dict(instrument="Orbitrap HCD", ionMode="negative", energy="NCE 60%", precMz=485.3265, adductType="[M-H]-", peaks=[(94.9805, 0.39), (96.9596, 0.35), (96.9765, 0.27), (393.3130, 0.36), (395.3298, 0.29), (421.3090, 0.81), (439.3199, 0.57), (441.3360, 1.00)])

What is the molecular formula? C30H46O5
Biosynthetic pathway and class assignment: Terpenoids; Triterpenoids; Lupane triterpenoids
Predicted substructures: carboxylic acid, alcohol, steroid-type tetracycle
Canonical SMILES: C=C(C)C1CCC2(C(=O)O)CCC3(C(=O)O)C(CCC4C5(C)CCC(O)C(C)(C)C5CCC43C)C12
Which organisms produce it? Heteropanax fragrans
